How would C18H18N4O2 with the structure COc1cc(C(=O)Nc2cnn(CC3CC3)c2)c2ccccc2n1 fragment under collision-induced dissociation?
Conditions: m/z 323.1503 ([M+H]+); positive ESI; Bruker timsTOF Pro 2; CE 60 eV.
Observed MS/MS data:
159.068 100
116.050 68 C8H6N+
130.065 66 C9H8N+
144.045 56 C9H6NO+
127.042 45 C9H5N+
128.049 37 C9H6N+
158.060 19 C10H8NO+
129.057 13 C9H7N+
167.073 12
101.038 11
89.039 11
143.037 9
168.079 7
140.050 6 C10H6N+
180.081 6
115.042 5 C8H5N+
82.065 4
102.048 4
82.040 4 C3H4N3+
77.038 4 C6H5+
CCS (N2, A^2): 174.6
